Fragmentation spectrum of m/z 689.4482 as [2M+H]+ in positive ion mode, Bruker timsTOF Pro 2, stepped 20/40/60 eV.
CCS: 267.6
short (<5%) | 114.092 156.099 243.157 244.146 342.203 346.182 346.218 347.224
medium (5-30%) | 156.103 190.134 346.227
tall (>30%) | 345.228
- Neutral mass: 344.2212
- Molecular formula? C19H28N4O2
- Give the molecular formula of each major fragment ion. 345.228 C19H29N4O2+, 190.134 C11H16N3+, 156.103 C8H14NO2+
- What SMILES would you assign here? CC(C)(C)C(=O)NCCC(=O)Nc1ccc2[nH]c(C(C)(C)C)nc2c1
